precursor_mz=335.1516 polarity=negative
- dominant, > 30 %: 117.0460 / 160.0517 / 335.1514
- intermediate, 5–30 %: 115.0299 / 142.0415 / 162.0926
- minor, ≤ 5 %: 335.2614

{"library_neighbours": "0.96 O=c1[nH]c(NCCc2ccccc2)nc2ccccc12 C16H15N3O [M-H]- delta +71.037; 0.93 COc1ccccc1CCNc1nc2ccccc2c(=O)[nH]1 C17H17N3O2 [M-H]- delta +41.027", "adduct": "[M-H]-", "formula": "C19H20N4O2", "precursor_ion": "C19H19N4O2-", "fragments": "160.0517 C8H6N3O-; 142.0415 C8H4N3-; 117.0460 C7H5N2-", "smiles": "CN(C)C(=O)c1cccc(CCNC(=O)c2cccc3cn[nH]c23)c1", "instrument": "Bruker timsTOF Pro 2", "collision_energy": "20/40/60 eV combined", "ccs": "179.1"}
